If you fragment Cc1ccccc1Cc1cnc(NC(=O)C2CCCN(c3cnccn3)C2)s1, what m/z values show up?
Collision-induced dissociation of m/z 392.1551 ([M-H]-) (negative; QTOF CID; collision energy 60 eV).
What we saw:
> 30 %: 97.995 [C3H2N2S-]; 120.057 [C6H6N3-]; 230.106
5–30 %: 93.046 [C5H5N2-]; 94.041 [C4H4N3-]
≤ 5 %: 118.042 [C6H4N3-]; 176.053 [C10H10NS-]; 176.081; 176.086
